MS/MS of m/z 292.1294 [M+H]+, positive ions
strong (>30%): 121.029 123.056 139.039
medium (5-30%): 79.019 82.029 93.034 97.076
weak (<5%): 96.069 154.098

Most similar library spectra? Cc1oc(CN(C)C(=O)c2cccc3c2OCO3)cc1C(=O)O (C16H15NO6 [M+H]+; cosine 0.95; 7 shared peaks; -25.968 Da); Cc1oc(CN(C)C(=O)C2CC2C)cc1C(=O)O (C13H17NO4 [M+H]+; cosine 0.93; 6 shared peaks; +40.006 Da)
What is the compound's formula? C14H17N3O4
Give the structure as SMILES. Cc1nn(C)cc1C(=O)N(C)Cc1cc(C(=O)O)c(C)o1
Instrument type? Bruker timsTOF Pro 2
CE: 40 eV
Collision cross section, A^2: 169.0
